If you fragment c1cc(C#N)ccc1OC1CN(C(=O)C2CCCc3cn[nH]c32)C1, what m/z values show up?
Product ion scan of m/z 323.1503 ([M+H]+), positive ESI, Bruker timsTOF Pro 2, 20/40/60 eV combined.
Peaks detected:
tall, 30-100%: 121.0765. medium, 5-30%: 94.0658	149.0713	175.0870	323.1510. short, 0-5%: 77.0393	80.0502	104.0501	132.0448.
CCS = 186.4
